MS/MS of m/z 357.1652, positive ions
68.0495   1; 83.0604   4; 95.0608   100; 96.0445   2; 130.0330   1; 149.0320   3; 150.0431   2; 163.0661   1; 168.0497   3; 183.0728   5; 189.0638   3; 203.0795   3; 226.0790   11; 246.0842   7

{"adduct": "[M+H]+", "formula": "C15H19F3N6O", "groups": "urea; imidazole; pyrazole; trifluoromethyl", "smiles": "Cn1cc(CNC(=O)NCC2CCc3nc(C(F)(F)F)cn3C2)cn1", "instrument": "Bruker timsTOF Pro 2", "collision_energy": "60 eV", "ccs": "169.4"}
